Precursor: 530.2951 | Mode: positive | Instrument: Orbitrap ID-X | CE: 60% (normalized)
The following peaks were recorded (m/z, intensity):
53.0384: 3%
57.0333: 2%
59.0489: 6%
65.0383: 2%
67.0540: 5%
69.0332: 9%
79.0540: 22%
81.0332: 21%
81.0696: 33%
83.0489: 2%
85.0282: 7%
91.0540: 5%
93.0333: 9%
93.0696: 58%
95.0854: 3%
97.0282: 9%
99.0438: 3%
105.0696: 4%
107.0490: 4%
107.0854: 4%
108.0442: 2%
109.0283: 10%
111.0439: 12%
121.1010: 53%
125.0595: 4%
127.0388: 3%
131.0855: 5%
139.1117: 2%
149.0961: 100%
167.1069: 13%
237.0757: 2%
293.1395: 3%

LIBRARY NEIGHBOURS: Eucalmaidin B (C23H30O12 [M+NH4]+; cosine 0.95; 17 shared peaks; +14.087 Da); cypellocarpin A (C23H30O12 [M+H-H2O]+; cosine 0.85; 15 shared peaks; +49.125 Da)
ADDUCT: [M+NH4]+
CANDIDATE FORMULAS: C24H46Cl2N2O3S (+1.3 ppm), C21H45N4O4PS2 (-1.4 ppm), C26H40O10 (-1.7 ppm), C22H45ClN4O3S2 (-1.7 ppm), C21H39F6N2O3P (+2.0 ppm); 111 CHNOPSFCl formulas within 5 ppm
FORMULA: C26H40O10
FRAGMENTS: 149.0961 C10H13O+; 121.1010 C9H13+; 93.0696 C7H9+; 81.0696 C6H9+; 79.0540 C6H7+
CLASS: Lipids and lipid-like molecules / Saccharolipids
NP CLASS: Terpenoids / Sesquiterpenoids / Germacrane sesquiterpenoids
SMILES: CC(C)(O)C1CC=C(C(=O)OCC2OC(OC(=O)C3=CCC(C(C)(C)O)CC3)C(O)C(O)C2O)CC1
NAME: Cuniloside B
